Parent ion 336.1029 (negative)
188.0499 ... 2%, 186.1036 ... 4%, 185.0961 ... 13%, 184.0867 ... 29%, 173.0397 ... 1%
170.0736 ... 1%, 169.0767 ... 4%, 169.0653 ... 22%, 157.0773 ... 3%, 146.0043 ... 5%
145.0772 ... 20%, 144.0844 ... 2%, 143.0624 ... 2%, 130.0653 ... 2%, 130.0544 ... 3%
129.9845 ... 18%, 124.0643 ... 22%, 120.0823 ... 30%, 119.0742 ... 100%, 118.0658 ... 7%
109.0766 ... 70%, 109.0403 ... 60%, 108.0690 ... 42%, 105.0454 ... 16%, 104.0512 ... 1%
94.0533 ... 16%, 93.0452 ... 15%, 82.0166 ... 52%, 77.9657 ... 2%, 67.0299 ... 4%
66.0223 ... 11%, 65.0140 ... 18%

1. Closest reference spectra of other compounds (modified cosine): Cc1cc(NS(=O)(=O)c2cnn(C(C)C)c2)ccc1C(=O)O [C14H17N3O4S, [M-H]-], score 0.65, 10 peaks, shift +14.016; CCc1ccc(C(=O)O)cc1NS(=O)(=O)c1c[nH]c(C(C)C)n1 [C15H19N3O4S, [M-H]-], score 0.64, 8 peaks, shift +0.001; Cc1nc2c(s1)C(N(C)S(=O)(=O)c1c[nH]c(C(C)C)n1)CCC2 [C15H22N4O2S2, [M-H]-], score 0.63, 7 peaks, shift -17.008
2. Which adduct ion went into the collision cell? [M-H]-
3. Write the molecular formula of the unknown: C15H19N3O4S
4. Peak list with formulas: 119.0742 C8H9N-, 109.0766 C6H9N2-, 108.0690 C6H8N2-
5. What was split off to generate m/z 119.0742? C7H9N2O4S
6. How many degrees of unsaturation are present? 8
7. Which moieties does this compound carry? carboxylic acid, aniline nitrogen, sulfonamide, benzene ring, imidazole
8. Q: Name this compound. 2,4-dimethyl-6-[1-(propan-2-yl)-1H-imidazole-4-sulfonamido]benzoic acid
9. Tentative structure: Cc1cc(C)c(C(=O)O)c(NS(=O)(=O)c2cn(C(C)C)cn2)c1
10. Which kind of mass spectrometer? Bruker timsTOF Pro 2
11. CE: 60 eV
12. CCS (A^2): 174.9
